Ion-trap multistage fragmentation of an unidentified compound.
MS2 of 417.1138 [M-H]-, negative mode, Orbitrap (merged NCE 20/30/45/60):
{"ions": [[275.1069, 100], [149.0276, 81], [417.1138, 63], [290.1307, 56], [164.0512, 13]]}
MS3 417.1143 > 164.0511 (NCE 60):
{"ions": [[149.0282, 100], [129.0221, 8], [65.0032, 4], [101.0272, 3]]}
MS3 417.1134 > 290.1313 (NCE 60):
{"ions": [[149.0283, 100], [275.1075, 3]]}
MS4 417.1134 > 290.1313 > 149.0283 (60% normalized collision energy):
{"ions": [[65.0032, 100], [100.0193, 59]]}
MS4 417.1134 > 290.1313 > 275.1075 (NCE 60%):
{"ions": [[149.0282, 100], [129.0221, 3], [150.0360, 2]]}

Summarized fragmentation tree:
C20H19ClFN4O3- -(C5H2ClNO)-> C15H17FN3O2- -(C7H13N2O)-> C8H4FNO-
C20H19ClFN4O3- -(C5H2ClNO)-> C15H17FN3O2- -(CH3)-> C14H14FN3O2-
{"formula": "C20H20ClFN4O3", "smiles": "COc1ccc(F)c2[nH]c(C(=O)NC3CCN(C(=O)c4cc(Cl)c[nH]4)CC3)cc12", "name": "N-[1-(4-chloro-1H-pyrrole-2-carbonyl)piperidin-4-yl]-7-fluoro-4-methoxy-1H-indole-2-carboxamide"}
